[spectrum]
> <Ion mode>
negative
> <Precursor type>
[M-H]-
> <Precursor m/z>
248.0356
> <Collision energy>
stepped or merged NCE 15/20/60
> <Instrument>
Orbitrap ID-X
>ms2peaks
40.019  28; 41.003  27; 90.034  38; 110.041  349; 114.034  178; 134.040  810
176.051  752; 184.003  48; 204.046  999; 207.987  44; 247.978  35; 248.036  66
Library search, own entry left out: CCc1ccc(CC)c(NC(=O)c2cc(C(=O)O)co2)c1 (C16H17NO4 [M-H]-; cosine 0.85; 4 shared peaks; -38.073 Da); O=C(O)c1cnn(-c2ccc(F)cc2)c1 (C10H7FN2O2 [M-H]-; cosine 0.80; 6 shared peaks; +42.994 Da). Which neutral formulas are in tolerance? C15H7NO3 (+1.1 ppm), C8H7N7OS (-1.6 ppm), C13H9F2NS (+2.0 ppm), C12H8FNO4 (-3.5 ppm); 13 CHNOPSFCl formulas within 5 ppm. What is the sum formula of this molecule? C12H8FNO4. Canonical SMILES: O=C(O)c1coc(C(=O)Nc2cccc(F)c2)c1.
